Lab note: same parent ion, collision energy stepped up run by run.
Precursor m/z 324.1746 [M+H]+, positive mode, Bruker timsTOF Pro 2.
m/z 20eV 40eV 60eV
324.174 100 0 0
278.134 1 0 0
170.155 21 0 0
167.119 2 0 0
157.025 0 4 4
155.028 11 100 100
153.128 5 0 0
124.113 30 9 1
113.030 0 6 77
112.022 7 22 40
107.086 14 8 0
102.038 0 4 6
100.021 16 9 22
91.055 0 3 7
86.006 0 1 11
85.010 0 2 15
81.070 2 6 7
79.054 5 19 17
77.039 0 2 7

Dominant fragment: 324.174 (C16H26N3O2S+) at low energy, 155.028 (C6H7N2OS+) at high energy.
What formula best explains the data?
C16H25N3O2S
SMILES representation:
CCOC1CC(NC(=O)NCc2scnc2C)C12CCCC2
Can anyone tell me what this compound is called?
3-{3-ethoxyspiro[3.4]octan-1-yl}-1-[(4-methyl-1,3-thiazol-5-yl)methyl]urea
